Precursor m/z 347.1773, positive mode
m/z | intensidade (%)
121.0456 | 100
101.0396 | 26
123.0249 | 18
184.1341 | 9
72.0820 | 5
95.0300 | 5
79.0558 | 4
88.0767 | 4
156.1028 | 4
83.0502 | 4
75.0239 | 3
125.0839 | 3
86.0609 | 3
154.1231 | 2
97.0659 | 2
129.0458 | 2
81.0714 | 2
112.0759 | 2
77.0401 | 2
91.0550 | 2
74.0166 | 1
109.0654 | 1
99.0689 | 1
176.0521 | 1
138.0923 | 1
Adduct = [M+H]+
Formula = C19H23FN2O3
Precursor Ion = C19H24FN2O3+
Groups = tertiary amine; benzene ring; aryl fluoride
Smiles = Fc1ccc(-c2cnc(CN3CCOCC4(CCOCC4)C3)o2)cc1
Instrument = Bruker timsTOF Pro 2
Collision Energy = 60 eV
Ccs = 185.5
